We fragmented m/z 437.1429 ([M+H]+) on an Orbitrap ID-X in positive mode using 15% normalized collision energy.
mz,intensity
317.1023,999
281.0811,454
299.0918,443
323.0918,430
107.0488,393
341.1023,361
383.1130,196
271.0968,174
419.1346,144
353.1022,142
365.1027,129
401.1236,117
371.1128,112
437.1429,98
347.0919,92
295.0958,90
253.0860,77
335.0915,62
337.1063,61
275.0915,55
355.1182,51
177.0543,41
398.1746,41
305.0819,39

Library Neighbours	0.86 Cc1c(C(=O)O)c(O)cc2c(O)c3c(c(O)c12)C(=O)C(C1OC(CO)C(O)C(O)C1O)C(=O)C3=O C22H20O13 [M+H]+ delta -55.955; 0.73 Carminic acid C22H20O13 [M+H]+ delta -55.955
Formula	C21H24O10
Precursor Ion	C21H25O10+
Rdbe	10
